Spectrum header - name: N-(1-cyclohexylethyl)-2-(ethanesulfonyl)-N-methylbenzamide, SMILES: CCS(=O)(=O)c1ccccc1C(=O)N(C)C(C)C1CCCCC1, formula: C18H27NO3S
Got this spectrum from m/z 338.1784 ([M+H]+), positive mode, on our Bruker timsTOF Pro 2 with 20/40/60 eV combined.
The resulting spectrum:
69.0700 66 C5H9+
76.0307 25 C6H4+
97.0109 61 C5H5S+
104.0259 133 C7H4O+
111.1171 45 C8H15+
113.0059 42 C5H5OS+
121.0288 30
141.0011 35 C6H5O2S+
151.9931 27 C7H4O2S+
168.9961 999 C7H5O3S+
170.9931 57
197.0274 968 C9H9O3S+
199.0244 57
228.0695 379 C10H14NO3S+
230.0675 25
338.1785 150 C18H28NO3S+
